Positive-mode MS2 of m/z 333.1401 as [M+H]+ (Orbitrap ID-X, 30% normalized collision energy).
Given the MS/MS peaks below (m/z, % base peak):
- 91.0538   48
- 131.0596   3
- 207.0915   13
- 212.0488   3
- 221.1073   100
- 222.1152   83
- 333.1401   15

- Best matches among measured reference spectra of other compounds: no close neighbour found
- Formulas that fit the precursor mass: C21H17FN2O (+1.0 ppm), C8H16F4N8O2 (-1.2 ppm), C13H18F6N2O (+1.5 ppm), C11H23F2N2O5P (+4.7 ppm); 33 CHNOPSFCl formulas within 5 ppm
- Chemical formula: C21H17FN2O
- Major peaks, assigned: 222.1152 C15H14N2+; 221.1073 C15H13N2+; 207.0915 C14H11N2+; 91.0538 C7H7+
- Characteristic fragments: 91.0538 = benzyl/tropylium
- Chemical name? 1-benzyl-2-[(4-fluorophenoxy)methyl]-1H-benzimidazole
- In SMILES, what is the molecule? Fc1ccc(OCc2nc3ccccc3n2Cc2ccccc2)cc1
